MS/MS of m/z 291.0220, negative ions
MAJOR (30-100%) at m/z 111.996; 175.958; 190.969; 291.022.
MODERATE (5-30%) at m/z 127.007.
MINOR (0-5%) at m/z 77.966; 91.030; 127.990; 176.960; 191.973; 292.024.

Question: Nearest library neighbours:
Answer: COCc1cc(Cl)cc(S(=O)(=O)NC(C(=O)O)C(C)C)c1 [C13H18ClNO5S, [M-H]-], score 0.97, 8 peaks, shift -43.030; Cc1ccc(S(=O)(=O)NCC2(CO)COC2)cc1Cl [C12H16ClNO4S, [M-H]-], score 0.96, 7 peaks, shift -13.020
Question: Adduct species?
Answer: [M-H]-
Question: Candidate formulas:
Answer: C13H12ClF3S (-2.6 ppm), C10H13ClN2O4S (+2.8 ppm), C7H12Cl2F2N4O2 (-4.3 ppm); 70 CHNOPSFCl formulas within 10 ppm
Question: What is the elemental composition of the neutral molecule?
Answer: C10H13ClN2O4S
Question: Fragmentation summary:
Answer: 190.969 C5H4ClN2O2S-, 175.958 C5H3ClNO2S-, 111.996 C5H3ClN-
Question: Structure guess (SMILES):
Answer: CCCC(NS(=O)(=O)c1cncc(Cl)c1)C(=O)O
Question: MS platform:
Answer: Bruker timsTOF Pro 2
Question: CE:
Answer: 20/40/60 eV combined
Question: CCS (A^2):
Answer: 157.4
